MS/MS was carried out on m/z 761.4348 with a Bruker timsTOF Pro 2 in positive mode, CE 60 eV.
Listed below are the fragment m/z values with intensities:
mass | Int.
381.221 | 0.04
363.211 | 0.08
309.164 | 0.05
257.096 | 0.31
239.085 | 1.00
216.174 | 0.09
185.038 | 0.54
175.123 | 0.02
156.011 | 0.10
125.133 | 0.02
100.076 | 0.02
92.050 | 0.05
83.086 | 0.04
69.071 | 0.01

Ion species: [2M+H]+. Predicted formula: C20H32N2O3S. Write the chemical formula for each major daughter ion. 216.174 C15H22N+; 156.011 C6H6NO2S+; 92.050 C6H6N+; 83.086 C6H11+. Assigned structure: C1CCC(Nc2cccc(S(=O)(=O)N3CCC(O)CC3)c2)CC1C(C)C. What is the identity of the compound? 1-(3-{[3-(propan-2-yl)cyclohexyl]amino}benzenesulfonyl)piperidin-4-ol.
